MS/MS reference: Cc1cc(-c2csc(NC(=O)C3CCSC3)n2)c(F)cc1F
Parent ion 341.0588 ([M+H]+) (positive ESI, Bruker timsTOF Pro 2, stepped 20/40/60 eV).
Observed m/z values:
87.0265: 27 [C4H7S+]
141.0515: 10
151.0355: 2
168.0626: 2
169.9999: 7
185.0201: 8 [C7H9N2S2+]
200.0341: 3
227.0455: 100 [C10H9F2N2S+]
229.0420: 6 [C12H9N2OS+]
341.0595: 53 [C15H15F2N2OS2+]
CCS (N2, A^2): 176.5
